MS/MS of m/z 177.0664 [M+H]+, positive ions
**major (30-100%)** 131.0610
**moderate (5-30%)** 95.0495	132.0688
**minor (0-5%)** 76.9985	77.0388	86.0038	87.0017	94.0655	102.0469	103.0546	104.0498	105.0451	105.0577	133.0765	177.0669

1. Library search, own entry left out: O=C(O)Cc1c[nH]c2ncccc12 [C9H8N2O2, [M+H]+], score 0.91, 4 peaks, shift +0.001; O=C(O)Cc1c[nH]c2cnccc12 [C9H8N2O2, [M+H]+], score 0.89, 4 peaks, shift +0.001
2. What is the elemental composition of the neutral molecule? C9H8N2O2
3. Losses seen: CH2O2 (formic acid (or H2O + CO)) to 131.0610
4. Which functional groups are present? carboxylic acid, benzene ring, pyrazole
5. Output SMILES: O=C(O)Cc1ccc2cn[nH]c2c1
6. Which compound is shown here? 2-(1H-indazol-6-yl)acetic acid
7. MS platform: Orbitrap ID-X
8. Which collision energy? NCE 45%
